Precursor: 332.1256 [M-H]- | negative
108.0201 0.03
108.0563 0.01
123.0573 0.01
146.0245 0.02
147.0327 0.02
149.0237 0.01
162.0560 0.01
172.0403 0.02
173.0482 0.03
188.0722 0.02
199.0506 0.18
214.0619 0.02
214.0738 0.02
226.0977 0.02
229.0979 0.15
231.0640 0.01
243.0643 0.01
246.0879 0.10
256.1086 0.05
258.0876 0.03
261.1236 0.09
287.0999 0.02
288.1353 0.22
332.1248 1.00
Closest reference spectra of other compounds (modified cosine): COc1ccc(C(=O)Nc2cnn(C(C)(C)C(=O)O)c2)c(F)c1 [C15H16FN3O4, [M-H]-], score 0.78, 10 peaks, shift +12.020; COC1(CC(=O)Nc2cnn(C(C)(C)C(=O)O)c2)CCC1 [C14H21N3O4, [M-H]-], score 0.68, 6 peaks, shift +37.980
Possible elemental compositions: C15H25FNO2PS (+0.3 ppm), C16H19N3O5 (+1.2 ppm), C17H15N7O (-2.8 ppm), C11H20ClF4N5 (-4.4 ppm), C16H22ClF2NO2 (+6.5 ppm); 55 CHNOPSFCl formulas within 10 ppm
Best-fit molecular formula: C16H19N3O5
SMILES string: COc1ccc(C(=O)Nc2cnn(C(C)(C)C(=O)O)c2)c(OC)c1
Instrument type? Bruker timsTOF Pro 2
Which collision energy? stepped 20/40/60 eV
Collision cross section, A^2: 171.3
